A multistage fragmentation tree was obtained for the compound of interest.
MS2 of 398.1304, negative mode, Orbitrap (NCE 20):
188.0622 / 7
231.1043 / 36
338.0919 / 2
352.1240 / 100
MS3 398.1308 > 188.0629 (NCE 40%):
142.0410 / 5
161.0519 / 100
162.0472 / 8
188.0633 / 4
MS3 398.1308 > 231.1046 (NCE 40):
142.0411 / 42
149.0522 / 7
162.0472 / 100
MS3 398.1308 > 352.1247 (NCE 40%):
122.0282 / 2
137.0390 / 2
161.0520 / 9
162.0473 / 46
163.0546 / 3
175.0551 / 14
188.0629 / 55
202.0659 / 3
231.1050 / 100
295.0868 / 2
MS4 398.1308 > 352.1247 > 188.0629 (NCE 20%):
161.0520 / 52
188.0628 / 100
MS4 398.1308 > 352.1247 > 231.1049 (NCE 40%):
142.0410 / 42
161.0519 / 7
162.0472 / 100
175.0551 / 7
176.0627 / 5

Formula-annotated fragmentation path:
C16H21FN5O4S- -(C6H14N2O4S)-> C10H7FN3-
C16H21FN5O4S- -(C4H9NO4S)-> C12H12FN4-
C16H21FN5O4S- -(CH2O2)-> C15H19FN5O2S- -(C5H12N2O2S)-> C10H7FN3-
C16H21FN5O4S- -(CH2O2)-> C15H19FN5O2S- -(C3H7NO2S)-> C12H12FN4-
1. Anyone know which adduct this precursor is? [M+HCOO]-
2. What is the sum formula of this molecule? C15H20FN5O2S
3. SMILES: CC(C)NS(=O)(=O)N1CCN(c2ncnc3c(F)cccc23)CC1
